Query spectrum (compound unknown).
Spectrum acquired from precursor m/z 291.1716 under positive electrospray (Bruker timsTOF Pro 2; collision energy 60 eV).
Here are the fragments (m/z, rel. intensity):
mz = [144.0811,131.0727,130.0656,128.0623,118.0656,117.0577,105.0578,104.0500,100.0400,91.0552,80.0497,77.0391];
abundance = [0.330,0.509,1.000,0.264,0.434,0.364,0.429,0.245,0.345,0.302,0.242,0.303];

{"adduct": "[M+H]+", "formula": "C16H22N2O3", "smiles": "COC1CN(C(=O)c2cc(C3CC3)[nH]c2C2CC2)CC1O"}
